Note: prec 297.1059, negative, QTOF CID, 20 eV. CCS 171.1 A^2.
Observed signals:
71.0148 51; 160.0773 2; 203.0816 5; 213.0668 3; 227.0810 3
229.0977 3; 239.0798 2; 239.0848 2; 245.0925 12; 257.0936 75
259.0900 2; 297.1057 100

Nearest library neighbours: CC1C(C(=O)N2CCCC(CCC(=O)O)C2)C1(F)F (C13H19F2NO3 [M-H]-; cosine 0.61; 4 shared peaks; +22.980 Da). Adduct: [M-H]-. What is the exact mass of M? 298.1129. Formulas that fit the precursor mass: C14H16F2N2O3 (+0.9 ppm), C8H19ClN6O4 (-8.2 ppm), C12H15F5N2O (+9.1 ppm), C13H24Cl2O3 (+9.8 ppm); 38 CHNOPSFCl formulas within 10 ppm. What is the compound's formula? C14H16F2N2O3. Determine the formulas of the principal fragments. 257.0936 C14H13N2O3-, 245.0925 C13H13N2O3-, 227.0810 C13H11N2O2-, 203.0816 C11H11N2O2-, 71.0148 C3H3O2-. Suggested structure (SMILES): CN1C(=O)CCc2cc(C(=O)NCC(O)C(F)F)ccc21.
